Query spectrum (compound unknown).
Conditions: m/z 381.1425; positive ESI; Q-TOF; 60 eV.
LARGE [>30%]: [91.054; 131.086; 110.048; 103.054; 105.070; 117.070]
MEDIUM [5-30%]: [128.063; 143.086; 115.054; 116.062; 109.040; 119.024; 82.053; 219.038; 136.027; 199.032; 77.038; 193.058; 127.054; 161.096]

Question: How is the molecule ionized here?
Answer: [M+H]+
Question: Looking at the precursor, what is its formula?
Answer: C19H20F3N2O3+
Question: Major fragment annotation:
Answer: 131.086 C10H11+; 110.048 C5H6N2O+; 105.070 C8H9+; 103.054 C8H7+; 91.054 C7H7+
Question: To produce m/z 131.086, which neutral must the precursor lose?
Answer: C9H9F3N2O3
Question: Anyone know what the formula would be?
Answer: C19H19F3N2O3
Question: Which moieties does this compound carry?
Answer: amide; benzene ring; pyridine; trifluoromethyl
Question: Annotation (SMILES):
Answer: O=C(Nc1ccc(OCC(F)(F)F)nc1)C1(c2ccccc2)CCOCC1
Question: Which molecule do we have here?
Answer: 4-phenyl-N-[6-(2,2,2-trifluoroethoxy)pyridin-3-yl]oxane-4-carboxamide
